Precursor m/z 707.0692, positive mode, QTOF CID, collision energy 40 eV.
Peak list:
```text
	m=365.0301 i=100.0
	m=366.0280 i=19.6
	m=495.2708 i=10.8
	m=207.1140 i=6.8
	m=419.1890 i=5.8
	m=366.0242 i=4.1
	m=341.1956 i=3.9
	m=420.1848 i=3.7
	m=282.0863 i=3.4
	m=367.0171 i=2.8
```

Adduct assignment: [2M+Na]+. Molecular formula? C13H9F3N4O2S.
